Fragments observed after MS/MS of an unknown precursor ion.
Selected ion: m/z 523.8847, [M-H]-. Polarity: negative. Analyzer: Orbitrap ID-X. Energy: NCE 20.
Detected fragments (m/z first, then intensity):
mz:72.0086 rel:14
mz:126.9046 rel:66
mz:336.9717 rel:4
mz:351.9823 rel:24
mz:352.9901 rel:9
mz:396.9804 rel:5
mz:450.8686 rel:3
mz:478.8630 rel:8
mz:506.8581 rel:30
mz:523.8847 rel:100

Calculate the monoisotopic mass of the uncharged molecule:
524.8934
Parent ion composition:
C15H12I2NO4-
Label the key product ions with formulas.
506.8581 C15H9I2O4-; 352.9901 C14H12INO2-; 351.9823 C14H11INO2-; 126.9046 I-; 72.0086 C2H2NO2-
Annotate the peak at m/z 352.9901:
C14H12INO2-
In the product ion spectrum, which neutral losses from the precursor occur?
H3N (ammonia) to 506.8581
Diagnostic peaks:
126.9046 = iodide
Determine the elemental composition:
C15H13I2NO4
DBE:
9
Classification:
Carboxylic acids and derivatives / Amino acids, peptides, and analogues
Anyone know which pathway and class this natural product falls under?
Amino acids and Peptides; Small peptides; Aminoacids
Can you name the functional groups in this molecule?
carboxylic acid; phenol; primary amine; benzene ring
Annotated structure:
NC(Cc1ccc(Oc2ccc(O)c(I)c2)c(I)c1)C(=O)O
Annotated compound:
3,3'-Diiodo-L-thyronine
Organism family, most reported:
Hominidae
